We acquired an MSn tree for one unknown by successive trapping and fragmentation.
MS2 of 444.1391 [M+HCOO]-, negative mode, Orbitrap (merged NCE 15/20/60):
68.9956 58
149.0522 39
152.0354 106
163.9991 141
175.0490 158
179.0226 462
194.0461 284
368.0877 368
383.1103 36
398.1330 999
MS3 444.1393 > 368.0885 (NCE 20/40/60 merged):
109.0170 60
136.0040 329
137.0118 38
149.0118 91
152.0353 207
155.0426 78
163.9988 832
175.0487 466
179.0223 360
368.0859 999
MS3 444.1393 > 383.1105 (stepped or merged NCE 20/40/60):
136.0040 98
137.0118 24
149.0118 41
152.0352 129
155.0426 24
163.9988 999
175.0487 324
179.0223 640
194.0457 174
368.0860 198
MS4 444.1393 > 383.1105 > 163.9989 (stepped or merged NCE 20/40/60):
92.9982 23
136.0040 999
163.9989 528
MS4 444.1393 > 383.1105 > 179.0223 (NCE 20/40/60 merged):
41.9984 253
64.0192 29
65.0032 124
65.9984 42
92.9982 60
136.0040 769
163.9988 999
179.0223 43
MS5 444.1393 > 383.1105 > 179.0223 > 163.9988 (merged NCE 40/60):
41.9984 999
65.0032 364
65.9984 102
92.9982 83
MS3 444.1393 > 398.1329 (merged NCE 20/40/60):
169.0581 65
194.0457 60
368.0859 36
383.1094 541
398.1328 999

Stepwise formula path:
C19H21F3N3O6- -(CH2O2)-> C18H19F3N3O4-
1. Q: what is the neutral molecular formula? C18H20F3N3O4
2. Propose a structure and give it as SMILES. COc1cc(NC(=O)Cn2nc(C(F)(F)F)c3c2CCC3)cc(OC)c1OC
